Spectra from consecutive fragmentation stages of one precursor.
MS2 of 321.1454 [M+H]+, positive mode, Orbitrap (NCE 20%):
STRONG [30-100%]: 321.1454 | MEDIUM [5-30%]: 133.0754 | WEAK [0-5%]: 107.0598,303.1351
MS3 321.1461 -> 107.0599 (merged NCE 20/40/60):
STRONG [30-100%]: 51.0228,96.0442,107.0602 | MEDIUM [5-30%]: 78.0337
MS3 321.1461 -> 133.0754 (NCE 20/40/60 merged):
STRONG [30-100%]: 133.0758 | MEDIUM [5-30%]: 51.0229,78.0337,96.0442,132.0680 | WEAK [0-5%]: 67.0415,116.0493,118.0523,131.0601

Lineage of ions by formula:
C17H17N6O+ -(C11H10N4O)-> C6H7N2+
C17H17N6O+ -(C9H8N4O)-> C8H9N2+
formula	C17H16N6O
smiles	O=C(NC1CN(c2ccccn2)C1)c1cnn(-c2ccccc2)n1
